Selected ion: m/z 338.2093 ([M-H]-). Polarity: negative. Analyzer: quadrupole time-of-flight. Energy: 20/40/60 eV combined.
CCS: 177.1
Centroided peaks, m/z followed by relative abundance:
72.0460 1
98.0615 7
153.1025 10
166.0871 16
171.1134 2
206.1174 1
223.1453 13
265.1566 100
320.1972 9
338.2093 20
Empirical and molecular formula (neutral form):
C17H29N3O4
Structure, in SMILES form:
CNC(=O)CC1(O)CCCN(C(=O)C2(NC(C)=O)CCCCC2)C1
